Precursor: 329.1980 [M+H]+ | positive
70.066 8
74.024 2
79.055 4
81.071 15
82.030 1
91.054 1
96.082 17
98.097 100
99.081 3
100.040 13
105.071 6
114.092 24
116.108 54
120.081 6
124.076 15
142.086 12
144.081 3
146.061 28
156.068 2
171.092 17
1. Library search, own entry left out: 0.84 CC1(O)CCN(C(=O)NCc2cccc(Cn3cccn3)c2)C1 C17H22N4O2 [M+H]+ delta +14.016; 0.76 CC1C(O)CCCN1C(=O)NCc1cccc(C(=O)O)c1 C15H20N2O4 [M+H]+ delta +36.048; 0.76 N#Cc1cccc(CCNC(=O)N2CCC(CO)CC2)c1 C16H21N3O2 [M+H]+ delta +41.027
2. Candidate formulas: C10H26ClFN8O (+1.6 ppm), C18H24N4O2 (+2.4 ppm), C12H26F2N4O4 (-4.5 ppm), C11H29N4O5P (+9.6 ppm), C23H24N2 (-9.8 ppm); 30 CHNOPSFCl formulas within 10 ppm
3. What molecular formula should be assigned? C18H24N4O2
4. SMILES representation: CC1CC(O)CCN1C(=O)NCc1cccc(Cn2cccn2)c1
5. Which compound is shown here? (2S,4S)-4-hydroxy-2-methyl-N-({3-[(1H-pyrazol-1-yl)methyl]phenyl}methyl)piperidine-1-carboxamide
6. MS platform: Bruker timsTOF Pro 2
7. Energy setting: 40 eV
8. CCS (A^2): 177.7
